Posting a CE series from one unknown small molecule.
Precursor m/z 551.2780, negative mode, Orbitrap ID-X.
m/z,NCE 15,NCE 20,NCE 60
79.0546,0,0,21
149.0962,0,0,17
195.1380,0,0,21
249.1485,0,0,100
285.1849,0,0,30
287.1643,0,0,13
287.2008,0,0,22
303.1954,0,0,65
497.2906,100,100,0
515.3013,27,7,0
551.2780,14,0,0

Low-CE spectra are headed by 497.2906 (C30H41O6-); high-CE spectra are headed by 249.1485 (C15H21O3-).
ADDUCT: [M+Cl]-
FRAGMENTS: 515.3013 C30H43O7-, 497.2906 C30H41O6-, 303.1954 C19H27O3-, 287.2008 C19H27O2-, 287.1643 C18H23O3-, 285.1849 C19H25O2-, 249.1485 C15H21O3-, 195.1380 C12H19O2-
FORMULA: C30H44O7
NAME: Ganoderic acid B
SMILES: CC(CC(=O)CC(C)C1CC(=O)C2(C)C3=C(C(=O)CC12C)C1(C)CCC(O)C(C)(C)C1CC3O)C(=O)O
